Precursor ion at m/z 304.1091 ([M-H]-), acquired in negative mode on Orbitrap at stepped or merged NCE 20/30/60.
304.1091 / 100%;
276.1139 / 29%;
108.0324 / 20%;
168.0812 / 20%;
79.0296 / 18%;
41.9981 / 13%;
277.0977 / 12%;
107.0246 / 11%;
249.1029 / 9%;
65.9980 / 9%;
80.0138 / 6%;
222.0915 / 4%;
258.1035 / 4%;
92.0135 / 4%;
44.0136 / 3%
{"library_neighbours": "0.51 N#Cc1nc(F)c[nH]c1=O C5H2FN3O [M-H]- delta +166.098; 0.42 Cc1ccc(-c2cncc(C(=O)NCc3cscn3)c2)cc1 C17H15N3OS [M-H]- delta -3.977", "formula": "C18H15N3O2", "fragments": "276.1139 C17H14N3O-; 168.0812 C12H10N-; 108.0324 C5H4N2O-", "smiles": "O=C(NN=Cc1ccoc1)c1cc(C2CC2)nc2ccccc12", "name": "2-cyclopropyl-N'-(3-furylmethylene)quinoline-4-carbohydrazide"}
